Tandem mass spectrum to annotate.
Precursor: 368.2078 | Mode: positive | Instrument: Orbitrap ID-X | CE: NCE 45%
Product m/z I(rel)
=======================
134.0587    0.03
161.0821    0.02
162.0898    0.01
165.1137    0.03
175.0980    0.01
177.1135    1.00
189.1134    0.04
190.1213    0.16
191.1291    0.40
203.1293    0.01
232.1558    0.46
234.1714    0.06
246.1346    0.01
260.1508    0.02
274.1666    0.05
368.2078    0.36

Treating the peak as [M+H]+ leaves a neutral of 368.2078 - 1.0073 = 367.2005 Da.
Of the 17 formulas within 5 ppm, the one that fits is C20H25N5O2 (-0.8 ppm, RDBE 11).
Peak-by-peak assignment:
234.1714 C12H20N5+, loss of C8H6O2
232.1558 C12H18N5+, loss of C8H8O2
191.1291 C10H15N4+, loss of C10H11NO2
190.1213 C10H14N4+, loss of C10H12NO2
177.1135 C9H13N4+, loss of C11H13NO2
Substructures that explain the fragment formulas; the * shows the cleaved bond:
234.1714 *N1CCN(C2=CC3=NC(CC)CN3C=N2)CC1
232.1558 *N1CCN(C2=CC3=NC(CC)CN3C=N2)CC1
Answer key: 1-(4-{2-ETHYL-2H,3H-IMIDAZO[1,2-C]PYRIMIDIN-7-YL}PIPERAZIN-1-YL)-2-PHENOXYETHAN-1-ONE (C20H25N5O2); SMILES CCC1CN2C=NC(N3CCN(C(=O)COc4ccccc4)CC3)=CC2=N1
